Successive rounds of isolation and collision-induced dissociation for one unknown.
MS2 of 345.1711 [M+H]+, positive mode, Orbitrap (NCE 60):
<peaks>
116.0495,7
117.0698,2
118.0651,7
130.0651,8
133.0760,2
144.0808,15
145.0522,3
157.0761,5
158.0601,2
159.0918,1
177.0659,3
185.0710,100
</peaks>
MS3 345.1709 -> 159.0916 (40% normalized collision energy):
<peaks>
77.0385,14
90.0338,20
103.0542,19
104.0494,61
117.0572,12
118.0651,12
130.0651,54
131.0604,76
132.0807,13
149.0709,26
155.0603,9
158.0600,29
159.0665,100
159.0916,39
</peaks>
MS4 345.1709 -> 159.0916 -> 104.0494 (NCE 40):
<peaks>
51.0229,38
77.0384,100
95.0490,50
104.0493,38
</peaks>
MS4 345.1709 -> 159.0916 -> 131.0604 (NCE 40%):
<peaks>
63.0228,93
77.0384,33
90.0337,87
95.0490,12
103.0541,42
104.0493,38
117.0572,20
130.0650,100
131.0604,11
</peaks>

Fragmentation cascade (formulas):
C21H21N4O+ -(C11H10N2O)-> C10H11N2+ -(C3H5N)-> C7H6N+
C21H21N4O+ -(C11H10N2O)-> C10H11N2+ -(C2H4)-> C8H7N2+
{"formula": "C21H20N4O", "smiles": "Cc1cnn(-c2ccccc2)c1C(=O)NCCc1c[nH]c2ccccc12"}
